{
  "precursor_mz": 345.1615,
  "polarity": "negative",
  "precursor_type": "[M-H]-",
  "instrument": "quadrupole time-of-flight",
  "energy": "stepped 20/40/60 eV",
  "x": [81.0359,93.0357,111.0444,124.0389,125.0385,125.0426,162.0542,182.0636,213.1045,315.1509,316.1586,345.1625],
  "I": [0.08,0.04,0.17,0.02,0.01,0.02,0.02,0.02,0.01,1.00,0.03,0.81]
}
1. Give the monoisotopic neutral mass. 346.1693
2. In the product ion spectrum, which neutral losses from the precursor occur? CH2O (formaldehyde) to 315.1509
3. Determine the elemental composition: C19H23FN2O3
4. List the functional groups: amide; alcohol; aniline nitrogen; benzene ring; piperidine; furan; aryl fluoride
5. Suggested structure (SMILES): Cc1cc(F)ccc1N1CCCC(NC(=O)c2oc(CO)cc2C)C1
